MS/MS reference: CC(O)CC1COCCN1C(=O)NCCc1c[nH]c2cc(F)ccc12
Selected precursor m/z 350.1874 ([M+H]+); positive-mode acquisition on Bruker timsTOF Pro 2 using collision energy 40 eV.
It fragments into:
86.0605|100 <C4H8NO+>;
162.0722|53 <C10H9FN+>;
146.1186|49 <C7H16NO2+>;
128.1080|21 <C7H14NO+>;
130.0508|21;
104.0715|13;
98.0970|5 <C6H12N+>;
205.0773|4 <C11H10FN2O+>;
72.0443|2 <C3H6NO+>
